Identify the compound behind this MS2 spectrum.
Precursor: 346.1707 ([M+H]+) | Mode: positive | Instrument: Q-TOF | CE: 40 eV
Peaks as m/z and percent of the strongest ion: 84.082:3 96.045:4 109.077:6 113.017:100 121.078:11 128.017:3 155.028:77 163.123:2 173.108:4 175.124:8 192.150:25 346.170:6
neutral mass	345.1623
precursor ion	C17H24N5OS+
fragments	192.150 C11H18N3+; 155.028 C6H7N2OS+; 113.017 C4H5N2S+
formula	C17H23N5OS
rdbe	9
groups	amide; tertiary amine; aniline nitrogen; pyridine; pyrrolidine; thiazole
name	N-{4-[(3-{[(6-methylpyridin-2-yl)amino]methyl}pyrrolidin-1-yl)methyl]-1,3-thiazol-2-yl}acetamide
smiles	CC(=O)Nc1nc(CN2CCC(CNc3cccc(C)n3)C2)cs1
